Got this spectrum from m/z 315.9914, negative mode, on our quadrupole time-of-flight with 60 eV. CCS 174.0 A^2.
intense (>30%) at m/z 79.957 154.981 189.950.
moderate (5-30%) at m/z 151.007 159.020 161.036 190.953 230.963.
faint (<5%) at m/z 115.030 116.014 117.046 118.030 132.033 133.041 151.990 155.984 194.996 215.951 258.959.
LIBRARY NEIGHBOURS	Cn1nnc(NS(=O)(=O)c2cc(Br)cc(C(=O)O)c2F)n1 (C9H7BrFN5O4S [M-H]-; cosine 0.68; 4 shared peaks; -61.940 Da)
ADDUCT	[M-H]-
NEUTRAL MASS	316.9986
CANDIDATE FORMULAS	C9H8ClN5O4S (+0.4 ppm), C8H10Cl2FN3O5 (+1.6 ppm), C11H9Cl2N3O4 (+5.3 ppm), C14H5ClFN3O3 (-5.3 ppm); 71 CHNOPSFCl formulas within 10 ppm
FORMULA	C9H8ClN5O4S
SMILES	Cn1nnc(NS(=O)(=O)c2ccc(C(=O)O)c(Cl)c2)n1
